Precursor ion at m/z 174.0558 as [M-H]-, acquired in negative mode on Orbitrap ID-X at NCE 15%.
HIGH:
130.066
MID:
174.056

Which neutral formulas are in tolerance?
C10H9NO2 (-1.4 ppm), C5H10ClN5 (+3.4 ppm)
What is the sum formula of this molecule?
C10H9NO2
Label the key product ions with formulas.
130.066 C9H8N-
Enter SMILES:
c1(C)ccc2cc(C(=O)O)[nH]c2c1
